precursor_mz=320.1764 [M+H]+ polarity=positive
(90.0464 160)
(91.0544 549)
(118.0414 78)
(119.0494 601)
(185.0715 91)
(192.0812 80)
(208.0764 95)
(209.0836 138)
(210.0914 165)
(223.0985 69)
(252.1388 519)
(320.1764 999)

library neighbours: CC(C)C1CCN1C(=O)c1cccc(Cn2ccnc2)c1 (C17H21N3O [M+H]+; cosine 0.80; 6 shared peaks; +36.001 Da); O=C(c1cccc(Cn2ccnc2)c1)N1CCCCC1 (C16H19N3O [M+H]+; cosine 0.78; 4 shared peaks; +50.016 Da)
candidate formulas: C12H23ClFN7 (+1.2 ppm), C20H21N3O (+2.1 ppm), C13H18FN9 (+6.9 ppm), C13H26N3O4P (+9.5 ppm); 23 CHNOPSFCl formulas within 10 ppm
formula: C20H21N3O
smiles: CCCc1ccccc1NC(=O)c1cccc(Cn2ccnc2)c1
instrument: Bruker timsTOF Pro 2
collision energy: stepped 20/40/60 eV
ccs: 188.9
